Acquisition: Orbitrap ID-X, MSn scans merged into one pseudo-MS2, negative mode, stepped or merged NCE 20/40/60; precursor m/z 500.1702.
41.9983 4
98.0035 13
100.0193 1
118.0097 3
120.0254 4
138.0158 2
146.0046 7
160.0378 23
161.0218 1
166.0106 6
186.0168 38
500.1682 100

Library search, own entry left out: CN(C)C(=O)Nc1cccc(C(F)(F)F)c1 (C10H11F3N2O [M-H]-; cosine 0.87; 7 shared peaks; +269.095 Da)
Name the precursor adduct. [M-H]-
What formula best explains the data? C28H22F3N5O
m/z 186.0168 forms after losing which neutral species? C20H18N4
What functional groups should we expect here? amide, benzene ring, pyrazole, trifluoromethyl
Can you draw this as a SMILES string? c1(C(F)(F)F)cccc(NC(=O)c2ccc(C)c(-c3ccc4c(-c5cnn(C6CC6)c5)n[nH]c4c3)c2)c1
Compound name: FGFR1/DDR2 inhibitor 1
